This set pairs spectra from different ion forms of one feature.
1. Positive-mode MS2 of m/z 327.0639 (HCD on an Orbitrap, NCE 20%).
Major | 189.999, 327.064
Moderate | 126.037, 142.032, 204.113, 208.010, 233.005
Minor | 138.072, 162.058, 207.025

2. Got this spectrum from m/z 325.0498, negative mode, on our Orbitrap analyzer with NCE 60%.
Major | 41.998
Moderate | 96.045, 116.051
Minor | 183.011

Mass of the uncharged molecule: 326.0566 from 327.0639 as [M+H]+; 326.0571 from 325.0498 as [M-H]-.
1. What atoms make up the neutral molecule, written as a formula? C11H16F2N2O3S2
2. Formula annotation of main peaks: from the [M+H]+ precursor, 233.005 C7H9N2O3S2+, 207.025 C6H11N2O2S2+, 189.999 C6H8NO2S2+, 138.072 C5H10F2NO+, 126.037 C6H8NS+
3. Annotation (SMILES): Cc1ncsc1CCS(=O)(=O)NC(=O)C(C)C(C)(F)F
